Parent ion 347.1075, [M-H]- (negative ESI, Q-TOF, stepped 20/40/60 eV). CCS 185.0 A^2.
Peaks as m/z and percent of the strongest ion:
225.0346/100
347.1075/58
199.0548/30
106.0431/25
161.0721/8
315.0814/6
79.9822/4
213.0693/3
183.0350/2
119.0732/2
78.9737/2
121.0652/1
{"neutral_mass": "348.1144", "neutral_losses": "CH4O (methanol) to 315.0814", "formula": "C17H20N2O4S", "rdbe": "9", "groups": "amide; methoxy; sulfonamide; benzene ring", "smiles": "COc1ccccc1CC(=O)Nc1cc(S(N)(=O)=O)cc(C)c1C"}
